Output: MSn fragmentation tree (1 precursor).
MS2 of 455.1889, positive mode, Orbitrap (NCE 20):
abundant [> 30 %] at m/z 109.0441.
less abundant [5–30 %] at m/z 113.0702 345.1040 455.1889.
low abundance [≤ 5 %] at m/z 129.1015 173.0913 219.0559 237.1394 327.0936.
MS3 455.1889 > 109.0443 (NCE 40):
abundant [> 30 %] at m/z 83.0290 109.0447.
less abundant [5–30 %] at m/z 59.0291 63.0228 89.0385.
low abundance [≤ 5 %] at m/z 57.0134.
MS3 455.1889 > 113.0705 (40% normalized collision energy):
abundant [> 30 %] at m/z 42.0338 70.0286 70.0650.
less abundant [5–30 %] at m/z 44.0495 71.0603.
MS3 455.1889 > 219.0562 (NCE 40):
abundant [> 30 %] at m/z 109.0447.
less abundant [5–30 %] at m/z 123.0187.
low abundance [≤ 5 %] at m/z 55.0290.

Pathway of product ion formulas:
C24H25F2N4O3+ -(C17H19FN4O3)-> C7H6F+
C24H25F2N4O3+ -(C19H16F2N2O2)-> C5H9N2O+
C24H25F2N4O3+ -(C13H17FN2O)-> C11H8FN2O2+
1. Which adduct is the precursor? [M+H]+
2. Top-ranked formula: C24H24F2N4O3
3. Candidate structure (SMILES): CC(=O)N1CCN(C(=O)c2cn(Cc3ccc(F)cc3)nc2OCc2ccc(F)cc2)CC1
